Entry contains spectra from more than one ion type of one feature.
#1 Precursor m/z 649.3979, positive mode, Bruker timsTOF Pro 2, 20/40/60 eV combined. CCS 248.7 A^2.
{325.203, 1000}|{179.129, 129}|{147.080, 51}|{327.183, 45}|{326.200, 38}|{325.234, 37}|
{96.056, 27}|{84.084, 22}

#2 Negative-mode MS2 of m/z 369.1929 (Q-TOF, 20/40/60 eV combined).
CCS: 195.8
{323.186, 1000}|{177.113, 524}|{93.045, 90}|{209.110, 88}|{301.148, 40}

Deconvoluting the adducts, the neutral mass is 324.1953 from 649.3979 as [2M+H]+, 324.1947 from 369.1929 as [M+HCOO]-.
Composition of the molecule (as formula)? C19H24N4O. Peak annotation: from the [2M+H]+ precursor, 325.203 C19H25N4O+; 179.129 C9H15N4+; 147.080 C10H11O+. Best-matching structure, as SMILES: O=C(CCCc1ccccc1)N1CCC(Nc2cccnn2)CC1. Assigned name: 4-phenyl-1-{4-[(pyridazin-3-yl)amino]piperidin-1-yl}butan-1-one.
